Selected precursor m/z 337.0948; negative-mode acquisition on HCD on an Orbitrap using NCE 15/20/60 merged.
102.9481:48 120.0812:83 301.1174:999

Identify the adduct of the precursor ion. [M+Cl]-. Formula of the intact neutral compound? C17H19FN2S. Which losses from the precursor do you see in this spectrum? ClH (hydrogen chloride) to 301.1174. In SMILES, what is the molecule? Cc1ccc(C)c(NC(=S)NCCc2ccc(F)cc2)c1.
